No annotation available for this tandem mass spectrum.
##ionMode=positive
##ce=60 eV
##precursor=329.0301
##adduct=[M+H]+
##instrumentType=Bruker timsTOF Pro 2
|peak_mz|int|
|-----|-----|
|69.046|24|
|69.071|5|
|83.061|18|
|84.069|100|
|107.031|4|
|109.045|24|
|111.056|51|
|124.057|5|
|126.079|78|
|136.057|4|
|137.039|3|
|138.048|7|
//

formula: C13H14BrFN2O2
smiles: n1nc(C(C)C)oc1COc1c(C)cc(F)cc1Br
